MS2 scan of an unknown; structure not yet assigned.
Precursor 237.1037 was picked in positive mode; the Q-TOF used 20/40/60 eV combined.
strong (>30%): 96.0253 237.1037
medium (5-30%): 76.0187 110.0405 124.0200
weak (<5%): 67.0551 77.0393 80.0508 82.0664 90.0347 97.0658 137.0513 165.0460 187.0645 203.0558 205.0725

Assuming [M+H-CH3OH]+, subtracting the adduct gives 237.1037 + 31.0189 = 268.1226 Da for the neutral.
20 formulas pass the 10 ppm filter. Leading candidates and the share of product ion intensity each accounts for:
C13H17FN2O3 +1.2 ppm, 96%
C10H18F2N2O4 -3.1 ppm, 66%
C7H18FN6O2P +5.0 ppm, 77%
C8H20N4O4S +7.9 ppm, 76%
Formula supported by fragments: C13H17FN2O3, +1.2 ppm, RDBE 6.
Candidate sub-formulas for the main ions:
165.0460 C8H6FN2O+, loss of C4H8O
137.0513 C7H6FN2+, loss of C5H8O2
124.0200 C6H3FNO+, loss of C6H11NO
97.0658 C6H9O+, loss of C6H5FN2O
96.0253 C5H3FN+, loss of C7H11NO2
76.0187 C5H2N+, loss of C7H12FNO2
With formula C13H17FN2O3, the structure that explains the spectrum is COCC1CC(OC)CN1C(=O)c1ccc(F)cn1.
